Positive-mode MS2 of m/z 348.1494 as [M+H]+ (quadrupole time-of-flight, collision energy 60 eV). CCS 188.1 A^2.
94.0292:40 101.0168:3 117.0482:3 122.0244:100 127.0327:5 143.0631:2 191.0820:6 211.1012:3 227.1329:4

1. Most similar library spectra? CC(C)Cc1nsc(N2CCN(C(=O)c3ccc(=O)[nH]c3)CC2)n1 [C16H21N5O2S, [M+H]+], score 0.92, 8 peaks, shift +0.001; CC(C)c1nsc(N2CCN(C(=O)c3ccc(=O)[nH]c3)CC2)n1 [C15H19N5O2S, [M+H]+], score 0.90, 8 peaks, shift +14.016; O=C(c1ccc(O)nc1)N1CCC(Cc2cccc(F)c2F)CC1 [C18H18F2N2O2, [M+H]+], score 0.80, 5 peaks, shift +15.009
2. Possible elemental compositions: C8H23ClFN9OS (+0.7 ppm), C16H21N5O2S (+1.5 ppm), C11H25NO11 (-1.8 ppm), C9H24ClFN7O2P (+5.6 ppm); 63 CHNOPSFCl formulas within 10 ppm
3. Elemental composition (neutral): C16H21N5O2S
4. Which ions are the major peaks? 227.1329 C10H19N4S+; 191.0820 C10H11N2O2+; 127.0327 C5H7N2S+; 122.0244 C6H4NO2+; 94.0292 C5H4NO+
5. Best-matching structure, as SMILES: CC(C)(C)c1nsc(N2CCN(C(=O)c3ccc(=O)[nH]c3)CC2)n1
